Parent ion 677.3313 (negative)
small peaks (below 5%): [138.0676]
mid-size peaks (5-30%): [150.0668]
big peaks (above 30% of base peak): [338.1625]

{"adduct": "[2M-H]-", "formula": "C18H21N5O2", "smiles": "C1CC(c2nc(=O)[nH][nH]2)CCN1C(=O)c1cc2ccccc2n1CC", "instrument": "Bruker timsTOF Pro 2", "collision_energy": "60 eV", "ccs": "263.4"}
